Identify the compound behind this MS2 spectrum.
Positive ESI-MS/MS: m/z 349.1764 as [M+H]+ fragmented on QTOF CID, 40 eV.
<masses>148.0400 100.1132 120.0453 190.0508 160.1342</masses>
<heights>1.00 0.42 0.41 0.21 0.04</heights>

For [M+H]+ the neutral molecule weighs 349.1764 - 1.0073 = 348.1691.
Got 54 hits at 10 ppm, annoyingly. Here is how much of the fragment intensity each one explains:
C18H24N2O5 +1.7 ppm, 100%
C19H20N6O -2.1 ppm, 90%
C11H22ClFN10 -2.9 ppm, 98%
C16H21FN6O2 -5.4 ppm, 100%
C17H25N4O2P -6.9 ppm, 100%
Coverage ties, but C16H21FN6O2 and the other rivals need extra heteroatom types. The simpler C18H24N2O5 is right (+1.7 ppm; RDBE 8).
Fragments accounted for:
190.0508 C10H8NO3+, loss of C8H17NO2
160.1342 C8H18NO2+, loss of C10H7NO3
148.0400 C8H6NO2+, loss of C10H19NO3
120.0453 C7H6NO+, loss of C11H19NO4
100.1132 C6H14N+, loss of C12H11NO5
Substructure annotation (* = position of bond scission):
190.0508 *C(=O)CC1Oc2ccccc2NC1=O
160.1342 *N(C)C(CC(C)C)C(=O)OC
148.0400 *C1Oc2ccccc2NC1=O
120.0453 *C(=O)Nc1ccccc1*
The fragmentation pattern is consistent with COC(=O)C(CC(C)C)N(C)C(=O)CC1Oc2ccccc2NC1=O, formula C18H24N2O5.
Exact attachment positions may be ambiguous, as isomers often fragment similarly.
